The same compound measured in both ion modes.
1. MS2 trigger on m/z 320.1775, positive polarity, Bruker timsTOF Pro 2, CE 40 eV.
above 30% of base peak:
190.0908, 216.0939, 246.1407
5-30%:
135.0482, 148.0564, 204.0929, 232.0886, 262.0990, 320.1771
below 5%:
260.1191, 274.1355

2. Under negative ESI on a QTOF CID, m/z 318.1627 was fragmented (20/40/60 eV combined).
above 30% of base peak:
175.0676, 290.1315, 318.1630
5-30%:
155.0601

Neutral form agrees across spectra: 319.1702 from 320.1775 as [M+H]+; 319.1700 from 318.1627 as [M-H]-.
formula: C17H22FN3O2
fragments: from the [M-H]- precursor, 290.1315 C15H17FN3O2-, 175.0676 C10H8FN2-, 155.0601 C10H7N2-
smiles: CCOC(CC)C(=O)NCc1ccc(-n2ccnc2C)c(F)c1
